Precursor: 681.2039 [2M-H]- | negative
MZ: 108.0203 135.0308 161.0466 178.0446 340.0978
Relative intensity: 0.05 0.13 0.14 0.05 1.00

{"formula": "C15H15N7OS", "precursor_ion": "C30H29N14O2S2-", "smiles": "Cc1nc(NC(C)c2nnc3c(=O)[nH]ccn23)c2c(C)csc2n1", "name": "3-[1-({2,5-dimethylthieno[2,3-d]pyrimidin-4-yl}amino)ethyl]-7H,8H-[1,2,4]triazolo[4,3-a]pyrazin-8-one", "instrument": "Bruker timsTOF Pro 2", "collision_energy": "20/40/60 eV combined", "ccs": "274.1"}
